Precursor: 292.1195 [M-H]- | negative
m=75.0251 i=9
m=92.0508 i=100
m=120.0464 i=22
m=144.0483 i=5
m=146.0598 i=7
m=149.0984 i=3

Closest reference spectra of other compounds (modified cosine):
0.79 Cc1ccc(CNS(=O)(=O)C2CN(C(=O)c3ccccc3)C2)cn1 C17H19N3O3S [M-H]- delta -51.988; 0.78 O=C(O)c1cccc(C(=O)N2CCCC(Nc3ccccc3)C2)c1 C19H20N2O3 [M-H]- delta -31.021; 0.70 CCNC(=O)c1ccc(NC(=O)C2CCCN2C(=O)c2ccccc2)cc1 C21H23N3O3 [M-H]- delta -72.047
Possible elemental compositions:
C8H19N7O3S (-0.8 ppm), C15H19NO5 (+1.5 ppm), C8H16F5N5O (-2.5 ppm), C16H15N5O (-3.0 ppm); 22 CHNOPSFCl formulas within 10 ppm
Which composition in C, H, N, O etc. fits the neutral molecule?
C15H19NO5
Which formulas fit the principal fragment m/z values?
120.0464 C7H6NO-, 92.0508 C6H6N-, 75.0251 C6H3-
Structure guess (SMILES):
CC(OCC1CCCO1)C(=O)Nc1ccc(C(=O)O)cc1
Instrument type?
Bruker timsTOF Pro 2
Collision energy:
60 eV
Collision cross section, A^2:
172.9
